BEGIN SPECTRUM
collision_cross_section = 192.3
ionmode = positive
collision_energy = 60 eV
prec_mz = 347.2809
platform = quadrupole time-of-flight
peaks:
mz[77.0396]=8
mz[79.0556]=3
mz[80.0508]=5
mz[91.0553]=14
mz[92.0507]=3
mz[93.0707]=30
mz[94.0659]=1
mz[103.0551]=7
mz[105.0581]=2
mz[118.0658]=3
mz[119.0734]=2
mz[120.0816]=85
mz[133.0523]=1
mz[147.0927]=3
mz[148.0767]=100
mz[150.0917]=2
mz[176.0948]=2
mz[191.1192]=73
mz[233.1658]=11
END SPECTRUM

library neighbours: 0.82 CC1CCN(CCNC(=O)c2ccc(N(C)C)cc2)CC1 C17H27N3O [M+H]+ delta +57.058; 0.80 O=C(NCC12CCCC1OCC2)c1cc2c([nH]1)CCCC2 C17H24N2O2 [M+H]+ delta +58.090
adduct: [M+H]+
formula: C20H34N4O
name: 6-ethyl-N-[2-(4-ethylpiperazin-1-yl)ethyl]-2-methyl-N-propylpyridine-3-carboxamide
smiles: CCCN(CCN1CCN(CC)CC1)C(=O)c1ccc(CC)nc1C
